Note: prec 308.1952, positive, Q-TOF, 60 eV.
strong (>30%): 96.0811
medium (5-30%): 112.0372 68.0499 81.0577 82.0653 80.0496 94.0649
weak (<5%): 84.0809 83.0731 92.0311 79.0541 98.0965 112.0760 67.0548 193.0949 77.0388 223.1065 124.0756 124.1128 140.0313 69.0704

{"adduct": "[M+H]+", "formula": "C14H24F3N3O", "smiles": "O=C(CN1CCCC1CN1CCCCC1)NCC(F)(F)F", "name": "2-{2-[(piperidin-1-yl)methyl]pyrrolidin-1-yl}-N-(2,2,2-trifluoroethyl)acetamide"}
